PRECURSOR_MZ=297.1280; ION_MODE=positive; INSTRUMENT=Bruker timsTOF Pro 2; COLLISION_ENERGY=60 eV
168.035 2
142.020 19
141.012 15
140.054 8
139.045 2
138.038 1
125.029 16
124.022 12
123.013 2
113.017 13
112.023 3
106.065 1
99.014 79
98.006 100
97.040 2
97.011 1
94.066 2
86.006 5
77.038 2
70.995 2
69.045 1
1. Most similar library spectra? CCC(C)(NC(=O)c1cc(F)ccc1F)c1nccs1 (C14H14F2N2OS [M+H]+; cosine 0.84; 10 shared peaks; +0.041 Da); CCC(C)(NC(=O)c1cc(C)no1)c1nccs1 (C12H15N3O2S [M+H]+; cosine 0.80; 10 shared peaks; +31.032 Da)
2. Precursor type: [M+H]+
3. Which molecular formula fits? C14H20N2O3S
4. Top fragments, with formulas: 142.020 C5H6N2OS+; 141.012 C5H5N2OS+; 125.029 C6H7NS+; 99.014 C4H5NS+; 98.006 C4H4NS+
5. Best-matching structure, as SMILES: O=C(NC1(CCO)CCOC1)c1cnc(CC2CC2)s1
